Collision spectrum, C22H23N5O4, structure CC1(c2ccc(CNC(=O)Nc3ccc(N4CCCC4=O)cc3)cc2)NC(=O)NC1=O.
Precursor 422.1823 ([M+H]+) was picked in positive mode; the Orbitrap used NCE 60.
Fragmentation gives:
69.033 / 9 <C4H5O+>; 91.054 / 5 <C7H7+>; 105.070 / 30 <C8H9+>; 115.054 / 27 <C9H7+>; 117.057 / 7 <C8H7N+>; 117.070 / 7 <C9H9+>; 121.076 / 12 <C7H9N2+>; 132.081 / 79 <C9H10N+>; 145.052 / 11 <C9H7NO+>; 147.055 / 4 <C8H7N2O+>; 159.092 / 4 <C10H11N2+>; 160.076 / 100 <C10H10NO+>; 175.087 / 5 <C10H11N2O+>; 176.095 / 6 <C10H12N2O+>; 177.102 / 36 <C10H13N2O+>; 203.082 / 57 <C11H11N2O2+>
